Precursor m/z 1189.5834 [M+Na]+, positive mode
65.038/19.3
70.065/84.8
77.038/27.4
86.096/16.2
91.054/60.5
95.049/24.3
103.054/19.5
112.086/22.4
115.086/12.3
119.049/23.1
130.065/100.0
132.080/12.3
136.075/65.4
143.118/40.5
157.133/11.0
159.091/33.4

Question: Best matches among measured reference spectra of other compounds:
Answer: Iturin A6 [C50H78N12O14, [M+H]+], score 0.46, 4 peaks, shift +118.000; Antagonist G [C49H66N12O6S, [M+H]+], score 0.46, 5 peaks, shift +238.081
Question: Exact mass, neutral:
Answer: 1166.5985
Question: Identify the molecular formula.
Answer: C56H78N16O12
Question: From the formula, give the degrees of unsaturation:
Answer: 26
Question: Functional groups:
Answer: amide; lactam; phenol; alcohol; guanidine; benzene ring; indole
Question: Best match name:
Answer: Alarelin
Question: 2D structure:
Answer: CCNC(=O)C1CCCN1C(=O)C(CCCN=C(N)N)NC(=O)C(CC(C)C)NC(=O)C(C)NC(=O)C(Cc1ccc(O)cc1)NC(=O)C(CO)NC(=O)C(Cc1c[nH]c2ccccc12)NC(=O)C(Cc1cnc[nH]1)NC(=O)C1CCC(=O)N1
Question: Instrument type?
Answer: Orbitrap ID-X, MSn scans merged into one pseudo-MS2
Question: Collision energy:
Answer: NCE 20/40/45/60 merged
